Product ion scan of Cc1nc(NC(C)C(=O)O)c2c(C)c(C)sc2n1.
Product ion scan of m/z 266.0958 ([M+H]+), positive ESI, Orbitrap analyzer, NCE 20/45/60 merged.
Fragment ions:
BIG PEAKS: 266.096 / 220.090. MID-SIZE PEAKS: 179.064 / 193.080 / 153.048 / 177.048 / 152.053. SMALL PEAKS: 152.040.
